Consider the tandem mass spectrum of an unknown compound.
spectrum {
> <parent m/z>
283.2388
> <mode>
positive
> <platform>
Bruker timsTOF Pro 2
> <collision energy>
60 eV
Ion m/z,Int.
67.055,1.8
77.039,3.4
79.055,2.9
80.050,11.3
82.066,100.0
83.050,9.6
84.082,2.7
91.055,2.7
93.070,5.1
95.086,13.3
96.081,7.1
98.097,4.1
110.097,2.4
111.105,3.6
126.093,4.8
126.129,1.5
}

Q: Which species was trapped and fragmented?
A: [M+H]+
Q: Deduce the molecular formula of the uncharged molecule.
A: C16H30N2O2
Q: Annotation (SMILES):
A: COC1(C)CC(N(C)C(=O)CC2CCNCC2)C1(C)C
